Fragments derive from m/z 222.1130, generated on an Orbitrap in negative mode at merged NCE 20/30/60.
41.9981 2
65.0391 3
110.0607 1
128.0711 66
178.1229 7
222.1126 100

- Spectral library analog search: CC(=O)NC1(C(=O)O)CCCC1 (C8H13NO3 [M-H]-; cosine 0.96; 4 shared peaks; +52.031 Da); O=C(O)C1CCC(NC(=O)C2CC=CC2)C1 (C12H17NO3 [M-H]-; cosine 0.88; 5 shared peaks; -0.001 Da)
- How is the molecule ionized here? [M-H]-
- Formula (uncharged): C12H17NO3
- Fragment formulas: 178.1229 C11H16NO-; 128.0711 C6H10NO2-
- 2D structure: O=C(NC1(C(=O)O)CCCC1)C1CC=CC1
